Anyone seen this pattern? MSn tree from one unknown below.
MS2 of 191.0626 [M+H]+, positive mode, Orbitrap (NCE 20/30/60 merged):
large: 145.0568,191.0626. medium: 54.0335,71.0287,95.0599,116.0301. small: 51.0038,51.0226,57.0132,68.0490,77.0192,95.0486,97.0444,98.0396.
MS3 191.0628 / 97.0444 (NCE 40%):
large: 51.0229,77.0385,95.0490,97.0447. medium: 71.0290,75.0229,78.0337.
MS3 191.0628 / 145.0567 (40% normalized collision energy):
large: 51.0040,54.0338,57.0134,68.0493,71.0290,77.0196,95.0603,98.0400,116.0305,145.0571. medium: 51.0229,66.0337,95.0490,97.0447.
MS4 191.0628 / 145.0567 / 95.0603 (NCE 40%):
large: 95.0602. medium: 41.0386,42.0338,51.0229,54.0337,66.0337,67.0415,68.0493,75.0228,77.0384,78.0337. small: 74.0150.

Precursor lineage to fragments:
C7H9F2N2O2+, minus CH2O2 gives C6H7F2N2+, minus CF2 gives C5H7N2+
Formula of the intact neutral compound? C7H8F2N2O2
Propose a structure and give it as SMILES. c1(C(F)F)cc(C)n(CC(=O)O)n1
